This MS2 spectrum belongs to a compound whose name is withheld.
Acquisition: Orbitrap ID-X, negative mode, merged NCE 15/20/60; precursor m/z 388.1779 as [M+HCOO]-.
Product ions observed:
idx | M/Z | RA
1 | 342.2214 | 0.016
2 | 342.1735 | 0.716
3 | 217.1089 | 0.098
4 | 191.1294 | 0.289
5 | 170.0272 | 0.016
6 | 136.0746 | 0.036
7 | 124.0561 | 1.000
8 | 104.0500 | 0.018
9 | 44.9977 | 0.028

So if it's [M+HCOO]-, the molecule itself is 388.1779 - 44.9982 = 343.1797 Da.
The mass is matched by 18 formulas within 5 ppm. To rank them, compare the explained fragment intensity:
C13H25N7O2S +1.9 ppm, 67%
C18H22FN5O -3.3 ppm, 67%
C13H22F5N5 +0.5 ppm, 52%
C17H26FNO5 +0.6 ppm, 52%
The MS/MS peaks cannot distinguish C18H22FN5O from C13H25N7O2S. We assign C18H22FN5O (-3.3 ppm error, RDBE 10).
Fragment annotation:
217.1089 C11H13N4O-, loss of C8H10FNO2
191.1294 C10H15N4-, loss of C9H8FNO3
136.0746 C6H8N4-, loss of C13H15FNO3
124.0561 C7H7FN-, loss of C12H16N4O3
These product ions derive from n1c(N2CCCC2)nc(C)c(NC(=O)Nc2ccc(C)c(F)c2)c1C, molecular formula C18H22FN5O.
